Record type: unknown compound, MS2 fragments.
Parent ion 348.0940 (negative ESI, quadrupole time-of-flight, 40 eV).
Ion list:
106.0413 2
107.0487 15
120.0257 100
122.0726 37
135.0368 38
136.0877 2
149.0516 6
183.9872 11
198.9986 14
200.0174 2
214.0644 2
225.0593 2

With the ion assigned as [M-H]-, the free molecule has mass 348.0940 + 1.0073 = 349.1013.
Of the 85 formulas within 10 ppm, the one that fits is C15H16FN5O2S (+1.2 ppm, RDBE 10).
Working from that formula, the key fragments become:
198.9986 C7H4FN2O2S-, loss of C8H11N3
183.9872 C7H3FNO2S-, loss of C8H12N4
122.0726 C6H8N3-, loss of C9H7FN2O2S
120.0257 C7H3FN-, loss of C8H12N4O2S
Candidate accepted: c1(C#N)cc(F)ccc1S(=O)(=O)N1CCN(C)C(c2ncc[nH]2)C1, C15H16FN5O2S.
